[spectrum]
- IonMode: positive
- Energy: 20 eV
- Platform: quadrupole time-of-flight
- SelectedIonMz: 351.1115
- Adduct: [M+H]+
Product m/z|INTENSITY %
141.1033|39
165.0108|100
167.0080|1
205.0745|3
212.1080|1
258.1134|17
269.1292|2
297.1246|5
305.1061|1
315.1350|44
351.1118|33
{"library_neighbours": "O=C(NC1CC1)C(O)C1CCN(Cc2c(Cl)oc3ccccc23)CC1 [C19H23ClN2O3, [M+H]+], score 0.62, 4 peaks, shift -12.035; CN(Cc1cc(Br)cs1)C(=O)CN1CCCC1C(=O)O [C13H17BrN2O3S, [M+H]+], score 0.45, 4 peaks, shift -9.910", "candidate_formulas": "C10H18F4N4O3S (+1.9 ppm), C17H19ClN2O4 (+2.5 ppm), C21H13F3N2 (+3.3 ppm), C9H24FN4O3PS2 (+8.8 ppm), C12H21F3O6S (+8.9 ppm); 105 CHNOPSFCl formulas within 10 ppm", "formula": "C17H19ClN2O4", "fragments": "315.1350 C17H19N2O4+; 297.1246 C17H17N2O3+; 258.1134 C15H16NO3+; 165.0108 C9H6ClO+; 141.1033 C7H13N2O+", "neutral_losses": "ClH (hydrogen chloride) to 315.1350", "smiles": "o1c(Cl)c(CN2CC(C(=O)NC)CCC2C(=O)O)c2ccccc12"}
